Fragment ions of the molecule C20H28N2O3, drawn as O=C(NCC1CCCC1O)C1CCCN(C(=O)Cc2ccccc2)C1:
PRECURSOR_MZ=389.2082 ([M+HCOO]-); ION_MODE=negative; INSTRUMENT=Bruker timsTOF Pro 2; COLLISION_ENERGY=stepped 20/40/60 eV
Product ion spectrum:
mass/charge intensity Annotation
343.2034 1.000 C20H27N2O3-
225.1615 0.611 C12H21N2O2-
127.0875 0.117 C6H11N2O-
196.1342 0.053 C11H18NO2-
CCS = 194.2
